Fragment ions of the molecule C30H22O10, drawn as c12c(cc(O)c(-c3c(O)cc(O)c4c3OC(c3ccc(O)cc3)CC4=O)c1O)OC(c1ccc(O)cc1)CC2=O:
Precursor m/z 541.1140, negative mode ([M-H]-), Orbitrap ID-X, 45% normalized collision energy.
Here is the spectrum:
MODERATE [5-30%]: m/z 205.0135,217.0132 [C11H5O5-],351.0847 [C20H15O6-]
INTENSE [>30%]: m/z 119.0501 [C8H7O-],165.0190 [C8H5O4-],190.9980,231.0289 [C12H7O5-],311.0539 [C17H11O6-]
